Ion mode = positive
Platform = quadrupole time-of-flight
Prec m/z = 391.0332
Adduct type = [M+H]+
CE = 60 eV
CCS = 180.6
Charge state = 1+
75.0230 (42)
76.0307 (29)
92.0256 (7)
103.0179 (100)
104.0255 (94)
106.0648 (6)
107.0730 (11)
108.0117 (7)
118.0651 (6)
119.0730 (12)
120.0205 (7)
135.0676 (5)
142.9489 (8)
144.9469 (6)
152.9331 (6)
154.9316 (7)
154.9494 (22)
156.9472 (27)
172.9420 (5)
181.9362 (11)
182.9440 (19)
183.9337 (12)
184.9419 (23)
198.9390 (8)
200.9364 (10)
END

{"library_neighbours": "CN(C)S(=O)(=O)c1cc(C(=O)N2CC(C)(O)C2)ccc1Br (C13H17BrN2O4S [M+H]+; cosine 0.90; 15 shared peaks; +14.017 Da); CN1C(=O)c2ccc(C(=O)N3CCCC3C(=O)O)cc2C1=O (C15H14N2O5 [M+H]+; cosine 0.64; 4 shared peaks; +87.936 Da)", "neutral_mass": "390.0249", "formula": "C14H19BrN2O4S", "rdbe": "6", "groups": "amide; sulfonamide; benzene ring; morpholine; aryl bromide", "smiles": "CC1CN(C(=O)c2ccc(Br)c(S(=O)(=O)N(C)C)c2)CCO1"}
